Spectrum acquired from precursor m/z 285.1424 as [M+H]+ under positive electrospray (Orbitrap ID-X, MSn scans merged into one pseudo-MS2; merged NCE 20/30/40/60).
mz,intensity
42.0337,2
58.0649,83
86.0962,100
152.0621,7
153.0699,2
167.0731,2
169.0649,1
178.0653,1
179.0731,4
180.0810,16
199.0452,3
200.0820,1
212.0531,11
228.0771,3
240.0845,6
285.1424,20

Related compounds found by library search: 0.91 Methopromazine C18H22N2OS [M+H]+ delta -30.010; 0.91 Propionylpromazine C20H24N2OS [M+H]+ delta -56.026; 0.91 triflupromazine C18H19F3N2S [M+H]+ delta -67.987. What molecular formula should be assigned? C17H20N2S. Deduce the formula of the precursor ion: C17H21N2S+. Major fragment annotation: 212.0531 C13H10NS+; 180.0810 C13H10N+; 152.0621 C12H8+; 86.0962 C5H12N+; 58.0649 C3H8N+. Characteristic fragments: 58.0649 = dimethyliminium. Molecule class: Phenothiazines. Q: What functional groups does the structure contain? tertiary amine, aniline nitrogen, benzene ring. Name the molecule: promazine. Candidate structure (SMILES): CN(C)CCCN1c2ccccc2Sc2ccccc21.
